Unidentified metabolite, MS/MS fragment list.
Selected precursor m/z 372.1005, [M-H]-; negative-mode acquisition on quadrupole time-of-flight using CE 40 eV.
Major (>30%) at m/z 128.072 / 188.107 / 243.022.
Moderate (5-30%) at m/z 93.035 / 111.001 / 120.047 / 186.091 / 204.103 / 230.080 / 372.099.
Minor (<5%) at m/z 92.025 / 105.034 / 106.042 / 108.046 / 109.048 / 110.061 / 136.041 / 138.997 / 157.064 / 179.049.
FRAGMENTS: 243.022 C14H8ClO2-; 204.103 C12H14NO2-; 188.107 C12H14NO-; 186.091 C12H12NO-; 128.072 C6H10NO2-; 120.047 C7H6NO-; 111.001 C6H4Cl-; 93.035 C6H5O-
FORMULA: C20H20ClNO4
RDBE: 11
NAME: 1-{2-[(4-chlorophenyl)methoxy]benzoyl}piperidine-4-carboxylic acid
SMILES: O=C(O)C1CCN(C(=O)c2ccccc2OCc2ccc(Cl)cc2)CC1
